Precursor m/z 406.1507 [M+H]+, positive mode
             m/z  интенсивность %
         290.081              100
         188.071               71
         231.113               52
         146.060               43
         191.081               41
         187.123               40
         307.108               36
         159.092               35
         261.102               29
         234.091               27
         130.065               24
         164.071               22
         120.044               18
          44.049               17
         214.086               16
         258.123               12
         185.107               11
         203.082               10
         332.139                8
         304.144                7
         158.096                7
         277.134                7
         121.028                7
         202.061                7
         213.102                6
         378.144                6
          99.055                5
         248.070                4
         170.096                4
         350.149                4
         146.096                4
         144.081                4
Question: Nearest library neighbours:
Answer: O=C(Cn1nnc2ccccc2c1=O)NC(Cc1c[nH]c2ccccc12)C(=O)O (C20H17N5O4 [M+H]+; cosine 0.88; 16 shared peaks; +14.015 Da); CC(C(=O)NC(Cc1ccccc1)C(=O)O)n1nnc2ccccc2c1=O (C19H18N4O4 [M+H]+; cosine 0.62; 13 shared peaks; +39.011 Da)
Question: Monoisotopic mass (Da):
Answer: 405.1437
Question: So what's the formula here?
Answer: C21H19N5O4
Question: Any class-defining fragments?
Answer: 159.092 = tryptophan immonium; 130.065 = indolylmethyl (quinolinium)
Question: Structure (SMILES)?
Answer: CC(C(=O)NC(Cc1c[nH]c2ccccc12)C(=O)O)n1nnc2ccccc2c1=O
Question: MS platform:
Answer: Orbitrap ID-X
Question: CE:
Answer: NCE 15%
